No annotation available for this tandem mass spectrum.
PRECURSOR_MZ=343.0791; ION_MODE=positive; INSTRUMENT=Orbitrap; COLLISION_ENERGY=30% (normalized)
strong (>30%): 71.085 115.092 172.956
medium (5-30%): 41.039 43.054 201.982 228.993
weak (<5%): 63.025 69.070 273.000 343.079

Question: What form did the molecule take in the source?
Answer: [M+H-H2O]+
Question: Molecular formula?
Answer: C14H19BCl2N2O4
Question: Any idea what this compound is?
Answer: Ixazomib
Question: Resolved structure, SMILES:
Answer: CC(C)CC(NC(=O)CNC(=O)c1cc(Cl)ccc1Cl)B(O)O
